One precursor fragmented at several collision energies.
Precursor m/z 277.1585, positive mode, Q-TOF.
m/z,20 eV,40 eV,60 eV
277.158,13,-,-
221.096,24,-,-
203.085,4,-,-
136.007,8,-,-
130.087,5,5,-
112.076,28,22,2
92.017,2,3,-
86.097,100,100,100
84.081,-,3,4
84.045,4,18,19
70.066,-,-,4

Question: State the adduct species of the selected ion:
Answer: [M+H]+
Question: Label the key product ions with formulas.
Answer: 221.096 C8H17N2O3S+, 112.076 C6H10NO+, 86.097 C5H12N+, 84.045 C4H6NO+
Question: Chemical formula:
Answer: C12H24N2O3S
Question: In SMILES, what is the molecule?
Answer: CCN(C(=O)NCCS(=O)(=O)C(C)(C)C)C1CC1
